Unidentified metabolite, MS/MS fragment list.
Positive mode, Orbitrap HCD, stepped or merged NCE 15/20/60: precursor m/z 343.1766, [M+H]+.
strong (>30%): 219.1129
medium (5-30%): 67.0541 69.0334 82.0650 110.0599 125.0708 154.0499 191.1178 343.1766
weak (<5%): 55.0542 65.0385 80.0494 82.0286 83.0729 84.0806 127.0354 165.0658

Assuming [M+H]+, subtracting the adduct gives 343.1766 - 1.0073 = 342.1693 Da for the neutral.
Got 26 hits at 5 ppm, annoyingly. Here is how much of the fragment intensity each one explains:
C18H22N4O3 +0.4 ppm, 100%
C15H23FN4O4 -3.0 ppm, 100%
C12H23N8O2P +3.4 ppm, 87%
C16H27N2O4P -4.4 ppm, 100%
Rather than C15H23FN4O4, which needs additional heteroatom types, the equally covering C18H22N4O3 is selected (+0.4 ppm, RDBE 10).
Consistent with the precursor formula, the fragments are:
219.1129 C12H15N2O2+, loss of C6H8N2O
191.1178 C11H15N2O+, loss of C7H8N2O2
125.0708 C6H9N2O+, loss of C12H14N2O2
110.0599 C6H8NO+, loss of C12H15N3O2
69.0334 C4H5O+, loss of C14H18N4O2
Each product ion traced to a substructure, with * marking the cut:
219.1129 *C1CCCN(C(=O)c2cc(C3CC3)on2)C1
191.1178 *CCCC(C*)Oc1nc(C)cc(C)n1
125.0708 *Oc1nc(C)cc(C)n1
110.0599 *c1cc(C2CC2)on1
Result: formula C18H22N4O3, SMILES Cc1cc(C)nc(OC2CCCN(C(=O)c3cc(C4CC4)on3)C2)n1
A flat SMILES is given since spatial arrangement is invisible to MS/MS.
